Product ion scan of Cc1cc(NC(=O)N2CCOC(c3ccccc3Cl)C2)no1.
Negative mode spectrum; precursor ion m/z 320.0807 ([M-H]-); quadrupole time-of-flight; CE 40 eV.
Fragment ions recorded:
84.0460:100 82.0302:44 96.0330:31 166.0433:19 97.0410:17 196.0537:14 125.0157:13 66.0365:10 264.0577:8 124.0508:7 153.0127:7 130.0673:7 105.0357:5 166.0516:5 68.0140:4 138.0671:4
Ion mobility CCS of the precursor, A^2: 179.4
